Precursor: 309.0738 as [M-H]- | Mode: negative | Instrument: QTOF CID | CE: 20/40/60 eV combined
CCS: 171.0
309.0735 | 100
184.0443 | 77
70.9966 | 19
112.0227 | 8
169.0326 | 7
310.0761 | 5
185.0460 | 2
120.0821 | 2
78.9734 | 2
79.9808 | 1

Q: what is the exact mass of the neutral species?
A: 310.0810
Q: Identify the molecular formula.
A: C14H18N2O2S2
Q: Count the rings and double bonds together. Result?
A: 7
Q: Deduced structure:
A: Cc1ccc(C)c(S(=O)(=O)NCc2sc(C)nc2C)c1
Q: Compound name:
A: N-[(2,4-dimethyl-1,3-thiazol-5-yl)methyl]-2,5-dimethylbenzene-1-sulfonamide
